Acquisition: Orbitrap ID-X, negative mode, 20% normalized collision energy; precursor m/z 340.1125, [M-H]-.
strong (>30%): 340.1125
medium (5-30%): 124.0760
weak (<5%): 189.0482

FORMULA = C18H19N3O2S
SMILES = Cc1noc(C)c1CCC(=O)NCc1cccnc1-c1cccs1
